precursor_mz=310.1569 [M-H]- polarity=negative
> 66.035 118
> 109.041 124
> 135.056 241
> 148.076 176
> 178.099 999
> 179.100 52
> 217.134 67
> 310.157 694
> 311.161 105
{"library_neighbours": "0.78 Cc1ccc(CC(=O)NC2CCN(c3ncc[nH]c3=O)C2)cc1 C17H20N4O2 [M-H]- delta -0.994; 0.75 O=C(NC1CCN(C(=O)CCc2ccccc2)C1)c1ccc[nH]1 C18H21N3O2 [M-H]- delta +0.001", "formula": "C18H21N3O2", "groups": "amide, benzene ring, piperazine", "smiles": "O=C(CCc1ccccc1)N1CCN(C(=O)c2ccc[nH]2)CC1", "name": "3-phenyl-1-[4-(1H-pyrrole-2-carbonyl)piperazin-1-yl]propan-1-one", "instrument": "Bruker timsTOF Pro 2", "collision_energy": "20/40/60 eV combined", "ccs": "183.6"}
